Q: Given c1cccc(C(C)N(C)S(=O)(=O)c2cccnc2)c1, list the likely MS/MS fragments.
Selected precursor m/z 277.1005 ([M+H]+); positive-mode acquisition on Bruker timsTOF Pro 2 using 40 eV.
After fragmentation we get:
strong (>30%): 173.039 144.012 79.042 80.050 96.045
medium (5-30%): 95.037 105.070 134.097
weak (<5%): 78.034 109.077 94.053
CCS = 157.6
